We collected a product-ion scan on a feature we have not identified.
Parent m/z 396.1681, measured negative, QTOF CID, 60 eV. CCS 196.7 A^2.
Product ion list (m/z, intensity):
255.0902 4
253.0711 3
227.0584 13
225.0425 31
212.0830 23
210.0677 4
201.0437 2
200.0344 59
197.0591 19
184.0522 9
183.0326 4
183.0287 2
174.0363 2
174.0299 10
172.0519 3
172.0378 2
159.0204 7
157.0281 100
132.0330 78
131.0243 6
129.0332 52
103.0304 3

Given [M-H]-, one obtains M = 396.1681 + 1.0073 = 397.1754 Da.
Mass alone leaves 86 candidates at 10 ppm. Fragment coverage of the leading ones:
C20H23N5O4 +0.9 ppm, 100%
C18H25F2N5OS +1.5 ppm, 100%
C17H24FN5O5 -1.9 ppm, 98%
C18H28N3O5P -3.2 ppm, 98%
Coverage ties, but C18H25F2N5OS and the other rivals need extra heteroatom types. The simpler C20H23N5O4 is right (+0.9 ppm; RDBE 12).
Top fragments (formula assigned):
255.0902 C13H11N4O2-, loss of C7H11NO2
253.0711 C13H9N4O2-, loss of C7H13NO2
227.0584 C11H7N4O2-, loss of C9H15NO2
225.0425 C11H5N4O2-, loss of C9H17NO2
183.0326 C9H3N4O-, loss of C11H19NO3
159.0204 C8H3N2O2-, loss of C12H19N3O2
131.0243 C7H3N2O-, loss of C13H19N3O3
103.0304 C6H3N2-, loss of C14H19N3O4
Q: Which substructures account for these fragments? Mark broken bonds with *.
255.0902 *CCC(C*)c1noc(-c2cccc3[nH]c(=O)[nH]c23)n1
253.0711 *CCC(C*)c1noc(-c2cccc3[nH]c(=O)[nH]c23)n1
131.0243 *c1cccc2[nH]c(=O)[nH]c12
The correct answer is 4-(3-{1-[(oxan-4-yl)methyl]-6-oxopiperidin-3-yl}-1,2,4-oxadiazol-5-yl)-2,3-dihydro-1H-1,3-benzodiazol-2-one, C20H23N5O4, SMILES O=C1CCC(c2noc(-c3cccc4[nH]c(=O)[nH]c34)n2)CN1CC1CCOCC1.
